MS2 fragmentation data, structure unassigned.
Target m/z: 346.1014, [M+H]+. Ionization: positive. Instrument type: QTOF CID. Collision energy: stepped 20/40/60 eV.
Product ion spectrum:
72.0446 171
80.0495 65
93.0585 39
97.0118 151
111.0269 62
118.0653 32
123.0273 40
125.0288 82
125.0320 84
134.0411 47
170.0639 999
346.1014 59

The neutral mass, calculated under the [M+H]+ assumption, is 346.1014 - 1.0073 = 345.0941 Da.
Of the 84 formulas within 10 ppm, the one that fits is C17H16FN3O2S (-1.7 ppm, RDBE 11).
Identify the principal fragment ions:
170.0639 C8H12NOS+, loss of C9H5FN2O
134.0411 C8H5FN+, loss of C9H12N2O2S
125.0288 C6H7NS+, loss of C11H10FN2O2
118.0653 C8H8N+, loss of C9H9FN2O2S
72.0446 C3H6NO+, loss of C14H11FN2OS
Bond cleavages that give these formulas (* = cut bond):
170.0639 *N1CCOC(c2ccsc2)C1
134.0411 *Cc1cc(C#N)ccc1F
118.0653 *Cc1cc(C#N)ccc1*
With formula C17H16FN3O2S, the structure that explains the spectrum is N#Cc1ccc(F)c(CNC(=O)N2CCOC(c3ccsc3)C2)c1.
Remember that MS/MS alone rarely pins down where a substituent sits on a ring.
